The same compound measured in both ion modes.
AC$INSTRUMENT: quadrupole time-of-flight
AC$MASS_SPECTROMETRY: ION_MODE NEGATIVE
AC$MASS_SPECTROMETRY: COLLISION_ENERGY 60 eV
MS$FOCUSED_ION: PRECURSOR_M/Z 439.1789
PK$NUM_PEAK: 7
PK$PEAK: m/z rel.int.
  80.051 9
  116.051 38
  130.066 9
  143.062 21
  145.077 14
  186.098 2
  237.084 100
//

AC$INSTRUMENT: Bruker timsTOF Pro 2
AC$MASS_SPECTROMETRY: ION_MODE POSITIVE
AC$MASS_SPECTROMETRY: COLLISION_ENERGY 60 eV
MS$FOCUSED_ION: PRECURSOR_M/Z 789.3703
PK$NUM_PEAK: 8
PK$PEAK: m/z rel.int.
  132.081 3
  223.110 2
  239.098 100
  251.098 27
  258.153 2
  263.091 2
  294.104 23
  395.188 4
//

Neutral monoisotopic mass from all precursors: 394.1807 from 439.1789 as [M+HCOO]-; 394.1815 from 789.3703 as [2M+H]+.
Neutral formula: C22H23FN4O2
Fragment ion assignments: from the [M+HCOO]- precursor, 237.084 C15H10FN2-; 145.077 C9H9N2-; 143.062 C9H7N2-
Elucidated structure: O=C(NCc1cn(-c2ccccc2)nc1-c1ccc(F)cc1)NC1CCCOC1
